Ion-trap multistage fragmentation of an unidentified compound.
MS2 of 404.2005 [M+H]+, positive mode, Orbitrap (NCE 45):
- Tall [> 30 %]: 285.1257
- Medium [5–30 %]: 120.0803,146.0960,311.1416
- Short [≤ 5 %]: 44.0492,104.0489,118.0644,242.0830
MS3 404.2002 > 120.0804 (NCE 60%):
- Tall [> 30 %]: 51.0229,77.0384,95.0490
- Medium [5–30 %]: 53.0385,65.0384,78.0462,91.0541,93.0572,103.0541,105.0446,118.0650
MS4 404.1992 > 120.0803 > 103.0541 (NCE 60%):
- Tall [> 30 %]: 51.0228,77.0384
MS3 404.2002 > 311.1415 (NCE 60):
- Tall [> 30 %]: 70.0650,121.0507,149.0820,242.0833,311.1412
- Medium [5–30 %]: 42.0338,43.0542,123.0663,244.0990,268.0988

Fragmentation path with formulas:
C22H23FN7+ -(C14H13FN6)-> C8H10N+ -(H3N)-> C8H7+
C22H23FN7+ -(C6H7N)-> C16H16FN6+
- What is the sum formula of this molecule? C22H22FN7
- Structure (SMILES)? Cn1ncc2c(N3CCN(c4ccccc4)CC3)nc(Nc3cccc(F)c3)nc21
